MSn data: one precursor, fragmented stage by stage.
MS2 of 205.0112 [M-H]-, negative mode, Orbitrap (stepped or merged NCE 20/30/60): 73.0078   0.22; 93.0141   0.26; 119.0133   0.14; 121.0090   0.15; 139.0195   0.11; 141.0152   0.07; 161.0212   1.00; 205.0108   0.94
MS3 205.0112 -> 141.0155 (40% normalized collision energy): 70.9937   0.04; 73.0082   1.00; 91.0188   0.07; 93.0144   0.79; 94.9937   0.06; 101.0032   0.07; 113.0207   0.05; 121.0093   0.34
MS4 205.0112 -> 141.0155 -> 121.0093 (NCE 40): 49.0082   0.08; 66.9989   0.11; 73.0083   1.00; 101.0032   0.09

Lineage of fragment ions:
C8H4F3O3- -(CHFO2)-> C7H3F2O- -(FH)-> C7H2FO-
Formula	C8H5F3O3
Smiles	O=C(O)c1ccc(C(F)(F)F)c(O)c1
